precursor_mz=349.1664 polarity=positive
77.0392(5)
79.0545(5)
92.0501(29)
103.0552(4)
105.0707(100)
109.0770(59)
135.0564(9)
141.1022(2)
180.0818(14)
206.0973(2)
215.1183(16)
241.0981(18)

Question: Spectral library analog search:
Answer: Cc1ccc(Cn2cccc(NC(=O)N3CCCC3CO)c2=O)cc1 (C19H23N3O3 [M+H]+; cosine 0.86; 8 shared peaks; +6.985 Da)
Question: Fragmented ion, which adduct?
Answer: [M+H]+
Question: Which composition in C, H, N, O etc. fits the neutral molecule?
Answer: C20H20N4O2
Question: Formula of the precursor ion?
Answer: C20H21N4O2+
Question: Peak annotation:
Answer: 241.0981 C14H13N2O2+; 215.1183 C13H15N2O+; 109.0770 C6H9N2+; 105.0707 C8H9+; 92.0501 C6H6N+
Question: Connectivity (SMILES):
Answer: Cc1ccc(Cn2cccc(NC(=O)NCc3ccccn3)c2=O)cc1
Question: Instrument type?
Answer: Bruker timsTOF Pro 2
Question: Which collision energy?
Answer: 20/40/60 eV combined
Question: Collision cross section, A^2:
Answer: 178.5
